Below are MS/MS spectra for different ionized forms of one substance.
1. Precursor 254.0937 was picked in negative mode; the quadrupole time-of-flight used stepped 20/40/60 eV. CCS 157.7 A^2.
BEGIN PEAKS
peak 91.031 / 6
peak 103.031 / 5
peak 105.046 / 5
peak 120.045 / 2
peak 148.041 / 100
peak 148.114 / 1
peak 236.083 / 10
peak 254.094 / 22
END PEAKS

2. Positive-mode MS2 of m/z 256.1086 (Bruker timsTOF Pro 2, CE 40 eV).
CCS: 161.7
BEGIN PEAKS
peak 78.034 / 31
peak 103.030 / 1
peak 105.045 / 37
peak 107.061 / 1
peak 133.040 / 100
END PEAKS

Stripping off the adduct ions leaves 255.1010 from 254.0937 as [M-H]-; 255.1013 from 256.1086 as [M+H]+.
Question: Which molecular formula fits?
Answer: C14H13N3O2
Question: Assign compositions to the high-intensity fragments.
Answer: from the [M+H]+ precursor, 133.040 C7H5N2O+; 105.045 C6H5N2+; 78.034 C5H4N+
Question: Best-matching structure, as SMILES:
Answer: Cn1cc(C#N)cc1C(=O)Nc1c(C)cccc1O
Question: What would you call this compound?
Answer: 4-cyano-N-(2-hydroxy-6-methylphenyl)-1-methyl-1H-pyrrole-2-carboxamide
